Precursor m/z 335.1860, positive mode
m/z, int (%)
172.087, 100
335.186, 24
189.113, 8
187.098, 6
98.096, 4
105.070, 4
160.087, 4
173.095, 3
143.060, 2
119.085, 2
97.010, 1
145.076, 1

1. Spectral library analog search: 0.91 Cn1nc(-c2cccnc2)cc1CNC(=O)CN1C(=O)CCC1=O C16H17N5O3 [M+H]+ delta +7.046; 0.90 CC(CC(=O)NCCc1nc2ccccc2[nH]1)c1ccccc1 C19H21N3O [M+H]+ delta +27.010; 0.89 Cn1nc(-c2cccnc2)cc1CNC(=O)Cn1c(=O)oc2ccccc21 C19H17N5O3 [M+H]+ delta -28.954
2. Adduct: [M+H]+
3. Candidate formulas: C16H27FO6 (-1.3 ppm), C20H22N4O (-1.9 ppm), C12H24ClFN8 (-2.8 ppm), C9H24F2N6O5 (+3.3 ppm), C14H27ClN4O3 (+4.7 ppm); 15 CHNOPSFCl formulas within 5 ppm
4. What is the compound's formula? C20H22N4O
5. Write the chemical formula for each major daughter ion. 189.113 C10H13N4+; 187.098 C10H11N4+; 172.087 C10H10N3+; 160.087 C9H10N3+; 105.070 C8H9+
6. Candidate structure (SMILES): Cc1ccccc1CCC(=O)NCc1ccc(-c2cnn(C)c2)nc1
7. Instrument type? Orbitrap ID-X
8. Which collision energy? 45% (normalized)
